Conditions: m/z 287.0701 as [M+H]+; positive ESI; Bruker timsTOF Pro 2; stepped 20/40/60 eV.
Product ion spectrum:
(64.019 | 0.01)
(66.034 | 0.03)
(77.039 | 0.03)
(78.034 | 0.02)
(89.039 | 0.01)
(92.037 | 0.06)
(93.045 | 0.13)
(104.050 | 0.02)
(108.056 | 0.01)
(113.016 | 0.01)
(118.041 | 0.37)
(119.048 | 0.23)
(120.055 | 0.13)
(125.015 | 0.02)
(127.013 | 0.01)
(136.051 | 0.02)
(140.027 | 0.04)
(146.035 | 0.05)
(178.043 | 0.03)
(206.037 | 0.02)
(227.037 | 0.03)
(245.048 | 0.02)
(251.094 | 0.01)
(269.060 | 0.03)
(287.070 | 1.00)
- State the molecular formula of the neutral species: C14H11ClN4O
- Structure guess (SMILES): C(=O)(Nc1ccc(C)c(Cl)c1)c1ccc2nncn2c1
